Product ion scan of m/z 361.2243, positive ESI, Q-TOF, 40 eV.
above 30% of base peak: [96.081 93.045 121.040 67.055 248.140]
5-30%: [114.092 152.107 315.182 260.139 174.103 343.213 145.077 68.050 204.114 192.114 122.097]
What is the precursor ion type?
[M+H]+
Mass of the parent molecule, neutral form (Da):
360.2161
Elemental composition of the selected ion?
C19H29N4O3+
What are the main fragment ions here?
315.182 C17H23N4O2+; 248.140 C13H18N3O2+; 152.107 C9H14NO+; 121.040 C6H5N2O+; 114.092 C6H12NO+; 96.081 C6H10N+; 93.045 C5H5N2+; 67.055 C5H7+
m/z 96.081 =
C6H10N+
Which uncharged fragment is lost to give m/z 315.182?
C2H6O
Formula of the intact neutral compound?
C19H28N4O3
How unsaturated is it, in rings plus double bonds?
8
Functional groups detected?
amide; alcohol; tertiary amine; morpholine
Resolved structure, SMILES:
Cc1cnc(C(=O)N2CC(C)(C)OC3(CN(CC4(O)CCC4)C3)C2)cn1
